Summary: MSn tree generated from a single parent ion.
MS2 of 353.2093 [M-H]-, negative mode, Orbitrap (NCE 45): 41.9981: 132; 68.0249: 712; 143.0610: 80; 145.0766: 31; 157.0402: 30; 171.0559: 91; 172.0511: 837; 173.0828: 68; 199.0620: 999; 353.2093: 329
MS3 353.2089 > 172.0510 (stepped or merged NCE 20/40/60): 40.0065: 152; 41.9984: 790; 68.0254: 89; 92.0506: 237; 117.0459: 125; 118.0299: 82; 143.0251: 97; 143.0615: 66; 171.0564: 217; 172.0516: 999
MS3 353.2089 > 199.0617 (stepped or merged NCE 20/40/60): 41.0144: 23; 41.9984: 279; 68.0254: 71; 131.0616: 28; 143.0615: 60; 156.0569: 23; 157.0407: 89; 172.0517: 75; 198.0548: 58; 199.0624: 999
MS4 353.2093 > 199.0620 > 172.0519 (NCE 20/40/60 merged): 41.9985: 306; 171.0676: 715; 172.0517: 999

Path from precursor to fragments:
C19H25N6O- -(C9H18N2)-> C10H7N4O- -(CHN)-> C9H6N3O-
- Which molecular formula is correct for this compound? C19H26N6O
- 2D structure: c1ccc(NC(=O)N2CCCC(N3CCCC3)C2)cc1Cn1cncn1
